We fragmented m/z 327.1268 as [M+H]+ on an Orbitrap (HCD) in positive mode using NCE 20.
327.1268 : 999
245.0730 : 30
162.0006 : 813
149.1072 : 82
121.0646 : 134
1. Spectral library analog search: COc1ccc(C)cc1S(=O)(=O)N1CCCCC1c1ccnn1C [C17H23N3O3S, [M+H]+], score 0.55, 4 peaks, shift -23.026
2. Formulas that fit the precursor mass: C16H20ClFN2O2 (-0.6 ppm), C17H18N4OS (-1.9 ppm), C11H17F3N4O4 (-2.0 ppm), C10H20F5N2O2P (+3.9 ppm), C17H15FN4O2 (+5.0 ppm); 26 CHNOPSFCl formulas within 5 ppm
3. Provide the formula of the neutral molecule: C17H18N4OS
4. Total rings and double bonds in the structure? 11
5. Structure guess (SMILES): Cn1cc(C2CCCN(C(=O)c3ccc4ncsc4c3)C2)cn1
